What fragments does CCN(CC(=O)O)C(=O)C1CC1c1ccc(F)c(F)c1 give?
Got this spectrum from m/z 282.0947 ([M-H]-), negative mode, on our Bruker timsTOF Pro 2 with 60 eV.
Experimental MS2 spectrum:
+++, 30-100%: m/z 93.015 [C6H2F-] 113.021 [C6H3F2-] 113.039 [C9H5-] 151.036 [C9H5F2-]
++, 5-30%: m/z 73.009 131.029 [C9H4F-] 133.046 [C9H6F-] 137.020 [C8H3F2-] 141.033 [C10H5O-]
+, 0-5%: m/z 107.033 131.034 150.031 159.024 165.052 [C10H7F2-] 179.039
